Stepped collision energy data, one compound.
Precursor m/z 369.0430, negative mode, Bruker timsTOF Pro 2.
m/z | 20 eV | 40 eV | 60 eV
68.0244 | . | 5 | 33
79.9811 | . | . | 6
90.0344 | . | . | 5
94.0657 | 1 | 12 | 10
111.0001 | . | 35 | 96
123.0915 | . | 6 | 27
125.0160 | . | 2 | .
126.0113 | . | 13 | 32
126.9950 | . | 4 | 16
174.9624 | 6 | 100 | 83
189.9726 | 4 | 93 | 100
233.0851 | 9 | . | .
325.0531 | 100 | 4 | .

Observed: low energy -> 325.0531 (C13H14ClN4O2S-) base peak; high energy -> 189.9726 (C6H5ClNO2S-) base peak.
1. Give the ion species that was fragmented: [M-H]-
2. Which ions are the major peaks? 325.0531 C13H14ClN4O2S-, 189.9726 C6H5ClNO2S-, 174.9624 C6H4ClO2S-, 126.9950 C6H4ClO-, 123.0915 C7H11N2-, 111.0001 C6H4Cl-, 68.0244 C2H2N3-
3. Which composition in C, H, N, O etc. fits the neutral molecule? C14H15ClN4O4S
4. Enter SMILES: O=C(O)c1ccc(Cl)cc1S(=O)(=O)N1CCCC(n2ccnn2)C1
5. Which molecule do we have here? 4-chloro-2-{[3-(1H-1,2,3-triazol-1-yl)piperidin-1-yl]sulfonyl}benzoic acid
